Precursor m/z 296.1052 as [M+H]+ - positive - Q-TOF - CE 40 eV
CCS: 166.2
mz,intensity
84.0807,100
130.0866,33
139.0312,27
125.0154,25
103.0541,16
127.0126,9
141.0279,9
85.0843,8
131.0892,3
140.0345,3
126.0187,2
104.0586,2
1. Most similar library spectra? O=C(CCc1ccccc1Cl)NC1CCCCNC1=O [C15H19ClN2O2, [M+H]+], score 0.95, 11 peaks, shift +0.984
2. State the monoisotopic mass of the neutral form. 295.0975
3. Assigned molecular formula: C15H18ClNO3
4. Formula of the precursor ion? C15H19ClNO3+
5. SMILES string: O=C(O)C1CCCCN1C(=O)CCc1ccc(Cl)cc1
